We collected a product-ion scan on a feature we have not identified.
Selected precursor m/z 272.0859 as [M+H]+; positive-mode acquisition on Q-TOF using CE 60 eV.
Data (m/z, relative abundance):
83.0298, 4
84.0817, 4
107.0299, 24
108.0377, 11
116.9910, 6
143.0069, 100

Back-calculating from [M+H]+, 272.0859 - 1.0073 yields a neutral mass of 271.0786 Da.
Mass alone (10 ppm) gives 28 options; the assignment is C13H15ClFNO2, error +4.0 ppm, RDBE 6.
Diagnostic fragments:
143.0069 C7H5ClF+, loss of C6H11NO2
108.0377 C7H5F+, loss of C6H11ClNO2
107.0299 C7H4F+, loss of C6H12ClNO2
84.0817 C5H10N+, loss of C8H6ClFO2
Structural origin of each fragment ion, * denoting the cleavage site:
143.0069 *Cc1c(F)cccc1Cl
108.0377 *Cc1c(*)cccc1F
107.0299 *Cc1c(*)cccc1F
84.0817 *CC1CCCN1*
Best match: O=C(Cc1c(F)cccc1Cl)N1CCCC1CO [C13H15ClFNO2]
